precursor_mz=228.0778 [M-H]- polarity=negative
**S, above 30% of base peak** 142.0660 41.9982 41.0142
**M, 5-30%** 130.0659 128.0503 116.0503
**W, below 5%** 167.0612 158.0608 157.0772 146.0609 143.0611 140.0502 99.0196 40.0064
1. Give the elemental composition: C12H11N3O2
2. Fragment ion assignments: 142.0660 C10H8N-, 130.0659 C9H8N-, 128.0503 C9H6N-, 41.9982 CNO-, 41.0142 CHN2-
3. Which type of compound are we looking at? Indoles and derivatives / Indoles
4. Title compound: (5R)-2-imino-5-(1H-indol-3-ylmethyl)-5H-1,3-oxazol-4-ol
5. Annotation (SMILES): NC1=NC(=O)C(Cc2c[nH]c3ccccc23)O1
6. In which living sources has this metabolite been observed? Streptomyces griseus
7. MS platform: Orbitrap ID-X
8. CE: NCE 60%
